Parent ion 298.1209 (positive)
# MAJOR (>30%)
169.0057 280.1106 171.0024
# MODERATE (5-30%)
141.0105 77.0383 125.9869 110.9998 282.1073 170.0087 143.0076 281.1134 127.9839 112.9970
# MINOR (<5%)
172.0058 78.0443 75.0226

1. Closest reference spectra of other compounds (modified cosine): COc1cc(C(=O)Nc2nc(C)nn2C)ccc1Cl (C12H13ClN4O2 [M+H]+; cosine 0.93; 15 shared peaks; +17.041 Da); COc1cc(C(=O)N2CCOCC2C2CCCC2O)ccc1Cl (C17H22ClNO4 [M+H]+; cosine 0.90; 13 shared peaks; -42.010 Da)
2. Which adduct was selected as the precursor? [M+H]+
3. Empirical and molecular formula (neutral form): C15H20ClNO3
4. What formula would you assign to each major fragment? 280.1106 C15H19ClNO2+, 169.0057 C8H6ClO2+, 141.0105 C7H6ClO+, 125.9869 C6H3ClO+, 77.0383 C6H5+
5. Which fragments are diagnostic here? 77.0383 = phenyl
6. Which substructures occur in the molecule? amide; alcohol; methoxy; benzene ring; pyrrolidine; aryl chloride
7. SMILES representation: COc1cc(C(=O)N2CCCC2C(C)(C)O)ccc1Cl
8. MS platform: Bruker timsTOF Pro 2
9. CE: stepped 20/40/60 eV
10. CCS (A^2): 169.3
